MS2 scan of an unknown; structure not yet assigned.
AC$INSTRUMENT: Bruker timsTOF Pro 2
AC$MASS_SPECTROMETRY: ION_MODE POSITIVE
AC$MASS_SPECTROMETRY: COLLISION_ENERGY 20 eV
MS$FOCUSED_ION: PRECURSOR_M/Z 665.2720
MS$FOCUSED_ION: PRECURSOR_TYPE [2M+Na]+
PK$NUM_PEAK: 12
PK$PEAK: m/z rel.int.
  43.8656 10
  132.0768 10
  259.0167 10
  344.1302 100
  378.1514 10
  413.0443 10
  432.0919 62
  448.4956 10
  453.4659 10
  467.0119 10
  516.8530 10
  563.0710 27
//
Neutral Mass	321.1399
Precursor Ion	C34H46N2NaO6S2+
Fragments	344.1302 C17H23NNaO3S+; 132.0768 C7H11NNa+
Formula	C17H23NO3S
Rdbe	7
Smiles	C(=O)(CC1(CS(C)(=O)=O)CC1)N(C)C1Cc2ccccc2C1
Name	N-(2,3-dihydro-1H-inden-2-yl)-2-[1-(methanesulfonylmethyl)cyclopropyl]-N-methylacetamide
